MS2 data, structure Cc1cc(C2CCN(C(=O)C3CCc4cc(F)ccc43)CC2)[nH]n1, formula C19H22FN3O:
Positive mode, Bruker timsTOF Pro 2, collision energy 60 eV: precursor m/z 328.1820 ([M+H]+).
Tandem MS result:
95.0607:100[C5H7N2+] 109.0451:235[C7H6F+] 109.0764:157[C6H9N2+] 115.0547:530[C9H7+] 121.0764:46[C7H9N2+] 123.0921:32[C7H11N2+] 133.0452:253[C9H6F+] 135.0610:999[C9H8F+] 137.1077:25[C8H13N2+] 149.1078:72[C9H13N2+] 164.1186:103[C9H14N3+] 166.1344:69[C9H16N3+]
Ion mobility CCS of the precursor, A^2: 178.5
